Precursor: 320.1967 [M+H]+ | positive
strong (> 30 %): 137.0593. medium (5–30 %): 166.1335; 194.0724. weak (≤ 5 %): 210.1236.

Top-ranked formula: C17H25N3O3. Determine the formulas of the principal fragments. 210.1236 C10H16N3O2+, 166.1335 C9H16N3+, 137.0593 C8H9O2+. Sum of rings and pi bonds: 7. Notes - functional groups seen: amide, urea, piperidine, furan. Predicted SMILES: CCCc1occc1C(=O)N1CCC(N2CCCNC2=O)CC1. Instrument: Orbitrap ID-X. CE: 30% (normalized).
